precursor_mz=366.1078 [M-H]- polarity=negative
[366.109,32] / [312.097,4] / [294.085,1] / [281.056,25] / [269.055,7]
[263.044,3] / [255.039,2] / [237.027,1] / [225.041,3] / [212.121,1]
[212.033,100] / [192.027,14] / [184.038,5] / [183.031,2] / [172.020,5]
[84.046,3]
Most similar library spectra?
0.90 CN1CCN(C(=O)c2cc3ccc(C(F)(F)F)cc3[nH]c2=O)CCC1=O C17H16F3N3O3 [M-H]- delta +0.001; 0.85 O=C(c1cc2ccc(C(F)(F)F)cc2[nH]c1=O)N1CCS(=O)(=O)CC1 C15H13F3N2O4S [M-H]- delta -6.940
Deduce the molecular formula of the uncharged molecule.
C17H16F3N3O3
Top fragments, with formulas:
312.097 C14H13F3N3O2-; 281.056 C13H8F3N2O2-; 269.055 C12H8F3N2O2-; 263.044 C13H6F3N2O-; 212.033 C10H5F3NO-; 192.027 C10H4F2NO-; 184.038 C9H5F3N-; 172.020 C10H3FNO-
Name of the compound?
3-(4-methyl-5-oxo-1,4-diazepane-1-carbonyl)-8-(trifluoromethyl)-1,2-dihydroquinolin-2-one
Molecular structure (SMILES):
CN1CCN(C(=O)c2cc3cccc(C(F)(F)F)c3[nH]c2=O)CCC1=O
Which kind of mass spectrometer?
Bruker timsTOF Pro 2
Collision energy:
40 eV
CCS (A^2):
182.0
